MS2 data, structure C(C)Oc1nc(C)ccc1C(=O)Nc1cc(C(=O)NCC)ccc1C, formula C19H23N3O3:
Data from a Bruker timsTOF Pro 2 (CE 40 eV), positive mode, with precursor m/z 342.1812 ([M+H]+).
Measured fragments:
#m/z,Relative,Ion
136.040,100,C7H6NO2+
164.072,21,C9H10NO2+
251.084,10,C15H11N2O2+
108.045,8,C6H6NO+
225.103,7,C14H13N2O+
269.095,6,C15H13N2O3+
297.128,4,C17H17N2O3+
296.140,4,C17H18N3O2+
223.087,4,C14H11N2O+
198.092,4,
108.082,3,C7H10N+
241.098,3,C14H13N2O2+
179.119,3,C10H15N2O+
207.093,2,C14H11N2+
80.051,2,C5H6N+
